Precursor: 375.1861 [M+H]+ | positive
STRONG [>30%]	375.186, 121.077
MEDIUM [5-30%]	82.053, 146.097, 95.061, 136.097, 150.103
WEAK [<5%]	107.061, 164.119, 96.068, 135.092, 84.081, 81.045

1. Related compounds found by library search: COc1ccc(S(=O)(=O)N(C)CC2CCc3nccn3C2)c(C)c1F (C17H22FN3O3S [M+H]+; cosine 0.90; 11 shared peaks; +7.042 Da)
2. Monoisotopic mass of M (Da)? 374.1776
3. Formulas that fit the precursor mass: C19H26N4O2S (+3.1 ppm), C16H30N4O2S2 (-5.9 ppm), C11H25F3N8OS (-9.6 ppm); 78 CHNOPSFCl formulas within 10 ppm
4. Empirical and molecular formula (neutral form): C19H26N4O2S
5. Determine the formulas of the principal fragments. 146.097 C10H12N+; 121.077 C7H9N2+; 82.053 C4H6N2+
6. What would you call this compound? N-({5H,6H,7H,8H-imidazo[1,2-a]pyridin-6-yl}methyl)-N,1-dimethyl-1,2,3,4-tetrahydroquinoline-7-sulfonamide
7. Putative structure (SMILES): CN1CCCc2ccc(S(=O)(=O)N(C)CC3CCc4nccn4C3)cc21
8. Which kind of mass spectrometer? Bruker timsTOF Pro 2
9. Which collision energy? 20/40/60 eV combined
10. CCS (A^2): 190.8
